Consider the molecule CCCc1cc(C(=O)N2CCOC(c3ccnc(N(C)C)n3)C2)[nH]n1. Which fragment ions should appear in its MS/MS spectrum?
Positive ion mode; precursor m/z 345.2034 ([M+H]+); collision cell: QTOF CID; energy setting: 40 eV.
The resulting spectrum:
peaks <- data.frame(mz = c(137.0723, 136.0878, 180.1140, 209.1406, 166.0985, 138.1038, 274.1663, 154.0982),
  intensity = c(100, 38, 37, 13, 12, 11, 6, 2),
  annotation = c("C7H9N2O+", "C7H10N3+", "C9H14N3O+", "C10H17N4O+", "C8H12N3O+", "C7H12N3+", "C14H20N5O+", "C7H12N3O+"))
CCS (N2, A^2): 182.3
